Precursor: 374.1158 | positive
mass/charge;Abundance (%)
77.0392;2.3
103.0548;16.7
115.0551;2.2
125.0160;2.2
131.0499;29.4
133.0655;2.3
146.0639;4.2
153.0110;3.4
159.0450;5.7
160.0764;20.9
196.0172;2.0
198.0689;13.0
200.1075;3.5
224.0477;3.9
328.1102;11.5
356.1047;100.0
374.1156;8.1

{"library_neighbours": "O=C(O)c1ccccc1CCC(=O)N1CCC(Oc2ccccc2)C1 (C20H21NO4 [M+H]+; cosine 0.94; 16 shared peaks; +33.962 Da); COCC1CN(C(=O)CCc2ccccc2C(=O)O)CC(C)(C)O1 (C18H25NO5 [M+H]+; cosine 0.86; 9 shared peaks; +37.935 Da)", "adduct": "[M+H]+", "formula": "C20H20ClNO4", "smiles": "O=C(O)c1ccccc1CCC(=O)N1CCC(Oc2ccccc2Cl)C1", "instrument": "Bruker timsTOF Pro 2", "collision_energy": "stepped 20/40/60 eV", "ccs": "183.6"}
